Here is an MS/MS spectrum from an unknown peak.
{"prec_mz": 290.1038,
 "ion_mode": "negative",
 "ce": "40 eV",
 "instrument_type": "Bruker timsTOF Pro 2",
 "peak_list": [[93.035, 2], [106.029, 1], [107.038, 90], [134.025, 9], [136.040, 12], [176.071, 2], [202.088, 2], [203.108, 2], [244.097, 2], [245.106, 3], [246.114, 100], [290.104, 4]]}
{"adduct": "[M-H]-", "precursor_ion": "C15H16NO5-", "fragments": "246.114 C14H16NO3-; 136.040 C7H6NO2-; 107.038 C6H5NO-", "formula": "C15H17NO5", "rdbe": "8", "smiles": "CC1(C(=O)Nc2ccc(O)c(C(=O)O)c2)CC2CCC1O2", "name": "2-hydroxy-5-{2-methyl-7-oxabicyclo[2.2.1]heptane-2-amido}benzoic acid"}
